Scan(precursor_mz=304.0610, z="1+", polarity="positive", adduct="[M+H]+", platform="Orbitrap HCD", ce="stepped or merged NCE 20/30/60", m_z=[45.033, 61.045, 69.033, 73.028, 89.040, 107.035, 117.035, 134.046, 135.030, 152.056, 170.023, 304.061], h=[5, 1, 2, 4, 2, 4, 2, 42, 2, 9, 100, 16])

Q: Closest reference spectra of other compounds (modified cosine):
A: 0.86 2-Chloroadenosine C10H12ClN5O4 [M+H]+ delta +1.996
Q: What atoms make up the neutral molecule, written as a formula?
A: C10H11ClFN5O3
Q: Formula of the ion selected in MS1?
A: C10H12ClFN5O3+
Q: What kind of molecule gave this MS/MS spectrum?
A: Purine nucleosides / Purine 2-deoxyribonucleosides
Q: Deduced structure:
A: Nc1nc(Cl)nc2c1ncn2C1OC(CO)C(O)C1F
Q: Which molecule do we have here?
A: Clofarabine
